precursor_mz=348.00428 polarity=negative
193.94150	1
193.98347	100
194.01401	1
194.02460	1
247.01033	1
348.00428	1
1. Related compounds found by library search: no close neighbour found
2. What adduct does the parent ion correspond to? [M-H]-
3. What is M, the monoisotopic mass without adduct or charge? 349.0110
4. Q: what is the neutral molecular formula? C15H12ClN3OS2
5. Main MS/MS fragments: 193.98347 C9H5ClNS-
6. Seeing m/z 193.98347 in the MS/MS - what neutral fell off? C6H6N2OS
7. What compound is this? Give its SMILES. CC(=O)Nc1nc(CSc2ccnc3cc(Cl)ccc23)cs1
8. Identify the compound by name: N-(4-{[(7-chloroquinolin-4-yl)sulfanyl]methyl}-1,3-thiazol-2-yl)acetamide
9. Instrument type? Orbitrap ID-X
10. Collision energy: NCE 20
